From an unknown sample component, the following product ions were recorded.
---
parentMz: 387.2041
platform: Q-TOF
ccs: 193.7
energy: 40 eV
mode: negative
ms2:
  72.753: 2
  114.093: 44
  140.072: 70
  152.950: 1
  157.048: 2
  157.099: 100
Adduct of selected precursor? [M+HCOO]-. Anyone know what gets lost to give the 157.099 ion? C13H14N2O2. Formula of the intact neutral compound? C19H26N4O2. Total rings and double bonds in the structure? 9. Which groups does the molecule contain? alcohol, urea, benzene ring, imidazole. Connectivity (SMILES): C(c1nccn1C)C(NC(=O)NC1(CO)CCCC1)c1ccccc1.
